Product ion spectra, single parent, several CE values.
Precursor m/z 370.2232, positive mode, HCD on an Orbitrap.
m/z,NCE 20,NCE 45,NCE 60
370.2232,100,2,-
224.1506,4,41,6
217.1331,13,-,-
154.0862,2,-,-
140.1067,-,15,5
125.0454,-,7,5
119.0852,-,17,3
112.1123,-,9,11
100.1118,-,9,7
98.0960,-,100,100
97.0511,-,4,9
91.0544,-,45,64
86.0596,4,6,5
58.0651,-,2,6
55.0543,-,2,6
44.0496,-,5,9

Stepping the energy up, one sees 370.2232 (C20H28N5O2+) lose its lead to 98.0960 (C6H12N+).
{"adduct": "[M+H]+", "formula": "C20H27N5O2", "smiles": "CCC(C(=O)Nc1ncn(CC(=O)N2CCCCCC2)n1)c1ccccc1"}
